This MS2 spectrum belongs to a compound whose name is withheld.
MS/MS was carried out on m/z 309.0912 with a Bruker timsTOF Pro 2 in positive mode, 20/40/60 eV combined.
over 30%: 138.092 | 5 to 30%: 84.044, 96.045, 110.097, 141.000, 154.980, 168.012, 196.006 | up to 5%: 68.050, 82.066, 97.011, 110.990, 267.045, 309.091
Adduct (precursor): [M+H]+
What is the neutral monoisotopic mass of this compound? 308.0831
What's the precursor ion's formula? C14H17N2O4S+
m/z 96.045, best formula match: C5H6NO+
Neutral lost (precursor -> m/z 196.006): C6H11NO
What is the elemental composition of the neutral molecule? C14H16N2O4S
Hydrogen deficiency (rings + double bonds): 8
Which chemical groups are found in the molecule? carboxylic acid, amide, lactam, thiophene
Annotated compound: 5-{[1-(2-methylcyclopropyl)-5-oxopyrrolidin-3-yl]carbamoyl}thiophene-2-carboxylic acid
Structure, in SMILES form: CC1CC1N1CC(NC(=O)c2ccc(C(=O)O)s2)CC1=O
